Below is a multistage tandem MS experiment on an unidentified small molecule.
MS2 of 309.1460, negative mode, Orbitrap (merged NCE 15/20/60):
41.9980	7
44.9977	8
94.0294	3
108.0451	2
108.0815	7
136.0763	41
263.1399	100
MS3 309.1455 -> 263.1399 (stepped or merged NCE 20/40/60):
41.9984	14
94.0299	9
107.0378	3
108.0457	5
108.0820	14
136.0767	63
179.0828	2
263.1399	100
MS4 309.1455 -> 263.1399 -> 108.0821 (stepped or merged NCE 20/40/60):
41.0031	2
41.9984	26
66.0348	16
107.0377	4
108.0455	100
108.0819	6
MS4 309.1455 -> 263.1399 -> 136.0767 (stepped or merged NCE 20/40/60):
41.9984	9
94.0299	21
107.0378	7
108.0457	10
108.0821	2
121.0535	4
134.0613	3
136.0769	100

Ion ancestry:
C15H21N2O5- -(CH2O2)-> C14H19N2O3- -(C7H9NO3)-> C7H10N-
C15H21N2O5- -(CH2O2)-> C14H19N2O3- -(C6H9NO2)-> C8H10NO-
Adduct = [M+HCOO]-
Formula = C14H20N2O3
Smiles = CC(C)c1cc(C(=O)NC2(C)CCOC2)cc(=O)[nH]1
